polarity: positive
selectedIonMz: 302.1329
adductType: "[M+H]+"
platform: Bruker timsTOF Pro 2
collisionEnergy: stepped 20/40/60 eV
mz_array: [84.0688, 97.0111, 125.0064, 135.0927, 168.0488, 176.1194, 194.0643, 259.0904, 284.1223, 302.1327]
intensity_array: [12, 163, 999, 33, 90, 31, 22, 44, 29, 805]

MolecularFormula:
C16H19N3OS
Contained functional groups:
amide, tertiary amine, pyridine, piperazine, thiophene
What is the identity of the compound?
1-(5-methylthiophene-3-carbonyl)-4-[(pyridin-2-yl)methyl]piperazine
Resolved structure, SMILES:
Cc1cc(C(=O)N2CCN(Cc3ccccn3)CC2)cs1
